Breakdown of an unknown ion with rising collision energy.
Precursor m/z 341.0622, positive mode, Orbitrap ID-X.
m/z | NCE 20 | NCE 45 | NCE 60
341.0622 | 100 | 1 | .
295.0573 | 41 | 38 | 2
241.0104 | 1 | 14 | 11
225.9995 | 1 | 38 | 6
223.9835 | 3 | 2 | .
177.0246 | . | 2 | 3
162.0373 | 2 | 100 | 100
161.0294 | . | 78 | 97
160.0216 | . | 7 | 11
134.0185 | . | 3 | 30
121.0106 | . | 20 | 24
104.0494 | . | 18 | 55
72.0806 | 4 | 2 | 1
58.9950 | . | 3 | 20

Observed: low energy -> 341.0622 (C14H17N2O4S2+) base peak; high energy -> 162.0373 (C9H8NS+) base peak.
- What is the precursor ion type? [M+H]+
- Which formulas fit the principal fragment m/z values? 295.0573 C13H15N2O2S2+; 241.0104 C9H9N2O2S2+; 225.9995 C9H8NO2S2+; 162.0373 C9H8NS+; 161.0294 C9H7NS+; 160.0216 C9H6NS+
- Formula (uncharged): C14H16N2O4S2
- What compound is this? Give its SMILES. CC(C)C(NS(=O)(=O)c1cnc(-c2ccccc2)s1)C(=O)O
